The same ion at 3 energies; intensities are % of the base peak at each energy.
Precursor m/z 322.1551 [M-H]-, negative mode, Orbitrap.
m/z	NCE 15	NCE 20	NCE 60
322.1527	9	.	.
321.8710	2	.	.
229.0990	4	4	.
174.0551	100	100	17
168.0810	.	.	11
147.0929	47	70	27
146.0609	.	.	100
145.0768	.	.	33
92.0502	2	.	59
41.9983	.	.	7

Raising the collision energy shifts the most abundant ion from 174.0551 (C10H8NO2-) to 146.0609 (C9H8NO-).
Q: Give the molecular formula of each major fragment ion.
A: 174.0551 C10H8NO2-; 147.0929 C9H11N2-; 146.0609 C9H8NO-; 145.0768 C9H9N2-; 92.0502 C6H6N-
Q: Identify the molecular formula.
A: C19H21N3O2
Q: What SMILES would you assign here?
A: CC(=NNC(=O)CCC(=O)Nc1ccccc1)c1ccc(C)cc1
